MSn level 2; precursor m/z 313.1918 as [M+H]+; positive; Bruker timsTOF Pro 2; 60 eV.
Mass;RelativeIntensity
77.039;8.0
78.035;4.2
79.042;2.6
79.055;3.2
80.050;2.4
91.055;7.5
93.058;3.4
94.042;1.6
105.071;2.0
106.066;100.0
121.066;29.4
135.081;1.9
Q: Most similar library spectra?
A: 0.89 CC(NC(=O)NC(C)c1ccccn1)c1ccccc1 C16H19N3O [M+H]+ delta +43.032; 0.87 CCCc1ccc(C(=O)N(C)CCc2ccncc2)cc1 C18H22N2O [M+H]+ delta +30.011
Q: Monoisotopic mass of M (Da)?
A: 312.1838
Q: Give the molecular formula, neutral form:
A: C19H24N2O2
Q: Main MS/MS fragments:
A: 121.066 C8H9O+, 106.066 C7H8N+, 93.058 C6H7N+, 91.055 C7H7+, 79.055 C6H7+, 78.035 C5H4N+, 77.039 C6H5+
Q: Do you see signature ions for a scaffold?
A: 91.055 = benzyl/tropylium, 77.039 = phenyl
Q: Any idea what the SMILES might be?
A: CC(c1ccc(OC)cc1)C(C)NC(=O)CCc1ccncc1
